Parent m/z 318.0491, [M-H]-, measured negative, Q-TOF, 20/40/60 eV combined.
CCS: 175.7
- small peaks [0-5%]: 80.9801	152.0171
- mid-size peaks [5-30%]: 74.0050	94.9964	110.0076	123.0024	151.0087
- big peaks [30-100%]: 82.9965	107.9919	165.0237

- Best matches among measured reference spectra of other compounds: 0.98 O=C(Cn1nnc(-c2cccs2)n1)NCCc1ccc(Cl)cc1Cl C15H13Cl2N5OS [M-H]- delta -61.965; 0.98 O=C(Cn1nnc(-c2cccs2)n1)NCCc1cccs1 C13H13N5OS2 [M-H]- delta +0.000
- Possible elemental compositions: C13H13N5OS2 (+0.7 ppm), C10H9ClF3N7 (+1.2 ppm), C18H7F2N3O (+2.1 ppm), C8H15ClFN3O7 (-5.9 ppm), C9H15F2NO7S (+8.3 ppm); 72 CHNOPSFCl formulas within 10 ppm
- Molecular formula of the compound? C13H13N5OS2
- Precursor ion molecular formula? C13H12N5OS2-
- rdbe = 10
- Resolved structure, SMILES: CC(NC(=O)Cn1nnc(-c2cccs2)n1)c1cccs1
- Title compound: 2-[5-(thiophen-2-yl)-2H-1,2,3,4-tetrazol-2-yl]-N-[1-(thiophen-2-yl)ethyl]acetamide
